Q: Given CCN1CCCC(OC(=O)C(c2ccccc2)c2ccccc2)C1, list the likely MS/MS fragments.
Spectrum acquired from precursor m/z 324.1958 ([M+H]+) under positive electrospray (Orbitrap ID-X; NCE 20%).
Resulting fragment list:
112.112	77
130.122	6
167.085	17
324.195	100
